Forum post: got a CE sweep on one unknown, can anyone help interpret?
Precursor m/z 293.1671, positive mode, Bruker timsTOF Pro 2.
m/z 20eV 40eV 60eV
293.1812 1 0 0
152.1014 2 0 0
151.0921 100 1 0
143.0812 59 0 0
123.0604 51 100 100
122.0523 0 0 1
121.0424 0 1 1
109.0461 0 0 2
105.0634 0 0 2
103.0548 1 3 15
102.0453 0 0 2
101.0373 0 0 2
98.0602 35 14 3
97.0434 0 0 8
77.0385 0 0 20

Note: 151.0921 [C10H12F+] is the top peak at low CE, replaced by 123.0604 [C8H8F+] once the energy is high.
- Ionization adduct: [M+H]+
- Annotate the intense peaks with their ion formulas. 151.0921 C10H12F+; 143.0812 C6H11N2O2+; 123.0604 C8H8F+; 98.0602 C5H8NO+; 77.0385 C6H5+
- Provide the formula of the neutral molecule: C16H21FN2O2
- Chemical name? (2R)-N-[(1S)-1-(3-fluoro-4-methylphenyl)propyl]-6-oxopiperidine-2-carboxamide
- Deduced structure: C1CC(=O)NC(C(=O)NC(CC)c2ccc(C)c(F)c2)C1
